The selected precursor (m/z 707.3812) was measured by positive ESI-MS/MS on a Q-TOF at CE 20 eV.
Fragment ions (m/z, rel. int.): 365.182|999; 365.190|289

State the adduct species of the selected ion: [2M+Na]+. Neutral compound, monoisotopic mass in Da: 342.1943. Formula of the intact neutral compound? C20H26N2O3.
